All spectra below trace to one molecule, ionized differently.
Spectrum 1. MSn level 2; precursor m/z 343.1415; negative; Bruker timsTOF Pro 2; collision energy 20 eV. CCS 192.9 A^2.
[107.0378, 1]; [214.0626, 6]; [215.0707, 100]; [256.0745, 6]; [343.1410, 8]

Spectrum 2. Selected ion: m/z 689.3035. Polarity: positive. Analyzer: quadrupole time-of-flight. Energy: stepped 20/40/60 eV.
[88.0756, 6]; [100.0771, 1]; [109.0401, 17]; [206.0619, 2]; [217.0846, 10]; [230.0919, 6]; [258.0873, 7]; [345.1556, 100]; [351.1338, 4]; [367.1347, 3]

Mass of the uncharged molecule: 344.1488 from 343.1415 as [M-H]-, 344.1481 from 689.3035 as [2M+H]+.
Q: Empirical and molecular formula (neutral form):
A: C17H20N4O4
Q: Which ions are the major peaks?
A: from the [2M+H]+ precursor, 345.1556 C17H21N4O4+; 258.0873 C13H12N3O3+; 230.0919 C12H12N3O2+; 109.0401 C5H5N2O+; 88.0756 C4H10NO+
Q: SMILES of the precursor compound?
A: C1CN(C(=O)COc2ccc(NC(=O)c3cnn(C)c3)cc2)CCO1
